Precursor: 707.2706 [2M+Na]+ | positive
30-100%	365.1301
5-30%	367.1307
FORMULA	C19H22N2O2S
INSTRUMENT	Bruker timsTOF Pro 2
COLLISION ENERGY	20/40/60 eV combined
CCS	268.4
